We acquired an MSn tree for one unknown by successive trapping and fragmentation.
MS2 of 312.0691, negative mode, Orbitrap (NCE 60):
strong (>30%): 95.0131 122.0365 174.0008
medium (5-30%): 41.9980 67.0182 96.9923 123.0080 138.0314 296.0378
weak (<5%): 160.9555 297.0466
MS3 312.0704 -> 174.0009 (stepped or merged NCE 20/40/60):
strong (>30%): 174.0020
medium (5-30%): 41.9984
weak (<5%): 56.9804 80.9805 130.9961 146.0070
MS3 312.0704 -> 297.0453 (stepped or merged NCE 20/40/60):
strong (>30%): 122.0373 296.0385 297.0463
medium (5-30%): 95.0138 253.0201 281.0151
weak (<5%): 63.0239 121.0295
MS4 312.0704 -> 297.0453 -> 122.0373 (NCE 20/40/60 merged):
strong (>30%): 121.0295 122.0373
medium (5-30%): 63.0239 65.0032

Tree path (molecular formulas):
C17H14NO3S- -(C8H10O2)-> C9H4NOS-
C17H14NO3S- -(CH3)-> C16H11NO3S- -(C9H5NOS)-> C7H6O2-
Q: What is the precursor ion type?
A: [M-H]-
Q: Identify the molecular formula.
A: C17H15NO3S
Q: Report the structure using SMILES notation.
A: COc1cc(OC)cc(C(=O)Nc2ccc3sccc3c2)c1
Q: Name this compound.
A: N-(1-benzothiophen-5-yl)-3,5-dimethoxybenzamide
